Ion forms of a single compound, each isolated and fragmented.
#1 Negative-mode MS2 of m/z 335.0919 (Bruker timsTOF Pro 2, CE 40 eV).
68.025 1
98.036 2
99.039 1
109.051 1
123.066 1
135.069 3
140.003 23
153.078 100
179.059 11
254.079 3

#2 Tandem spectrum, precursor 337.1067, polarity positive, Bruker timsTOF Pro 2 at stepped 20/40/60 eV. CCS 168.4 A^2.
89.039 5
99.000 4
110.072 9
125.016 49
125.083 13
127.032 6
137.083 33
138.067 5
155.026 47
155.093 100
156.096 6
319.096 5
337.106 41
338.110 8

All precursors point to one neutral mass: 336.0992 from 335.0919 as [M-H]-, 336.0994 from 337.1067 as [M+H]+.
Q: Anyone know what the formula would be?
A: C15H17ClN4O3
Q: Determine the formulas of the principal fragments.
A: from the [M-H]- precursor, 153.078 C6H9N4O-
Q: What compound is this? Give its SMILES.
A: COc1cccc(Cl)c1CC(=O)NC1CCOC1c1ncn[nH]1
Q: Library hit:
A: 2-(2-chloro-6-methoxyphenyl)-N-[(2R,3S)-2-(1H-1,2,4-triazol-5-yl)oxolan-3-yl]acetamide
